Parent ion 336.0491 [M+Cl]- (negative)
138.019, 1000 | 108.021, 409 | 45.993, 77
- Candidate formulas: C12H15NO8 (-0.2 ppm), C13H14ClF2N3O (+1.2 ppm), C10H15ClF3N3O2 (-2.6 ppm), C11H13F2N5OS (-3.9 ppm), C13H11N5O4 (-4.7 ppm); 22 CHNOPSFCl formulas within 5 ppm
- Molecular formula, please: C12H15NO8
- Likely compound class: Organooxygen compounds / Carbohydrates and carbohydrate conjugates
- Structural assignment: O=[N+]([O-])c1ccccc1OC1OC(CO)C(O)C(O)C1O
- Instrument: Orbitrap ID-X
- Collision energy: NCE 60
